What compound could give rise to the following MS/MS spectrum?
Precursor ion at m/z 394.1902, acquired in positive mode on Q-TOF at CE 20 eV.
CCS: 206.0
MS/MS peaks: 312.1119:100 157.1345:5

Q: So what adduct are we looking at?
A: [M+H]+
Q: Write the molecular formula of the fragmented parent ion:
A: C20H29ClN3O3+
Q: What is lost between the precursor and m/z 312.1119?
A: C6H10
Q: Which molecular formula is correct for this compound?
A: C20H28ClN3O3
Q: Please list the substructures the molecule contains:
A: amide; pyridine; piperidine; aryl chloride
Q: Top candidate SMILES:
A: CC(=O)N1CCC(CNC(=O)c2cnc(OC3CCCCC3)c(Cl)c2)CC1
